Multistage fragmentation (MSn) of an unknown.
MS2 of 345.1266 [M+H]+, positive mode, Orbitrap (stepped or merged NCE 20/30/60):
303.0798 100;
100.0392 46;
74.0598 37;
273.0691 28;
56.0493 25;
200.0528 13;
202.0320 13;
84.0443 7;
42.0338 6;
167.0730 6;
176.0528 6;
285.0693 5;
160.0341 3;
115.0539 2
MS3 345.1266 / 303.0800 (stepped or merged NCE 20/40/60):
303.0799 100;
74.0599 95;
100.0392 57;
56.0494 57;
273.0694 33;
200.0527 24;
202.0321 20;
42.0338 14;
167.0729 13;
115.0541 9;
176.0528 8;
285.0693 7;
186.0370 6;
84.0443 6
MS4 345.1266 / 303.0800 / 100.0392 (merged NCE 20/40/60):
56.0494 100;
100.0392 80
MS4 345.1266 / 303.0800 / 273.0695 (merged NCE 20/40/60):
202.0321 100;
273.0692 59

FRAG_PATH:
C18H21N2O3S+, minus C3H6 gives C15H15N2O3S+, minus C11H9NOS gives C4H6NO2+
C18H21N2O3S+, minus C3H6 gives C15H15N2O3S+, minus CH2O gives C14H13N2O2S+
FORMULA: C18H20N2O3S
SMILES: CC(C)OCC1C(=O)N(c2cccc(-c3cccs3)c2)C(=O)N1C
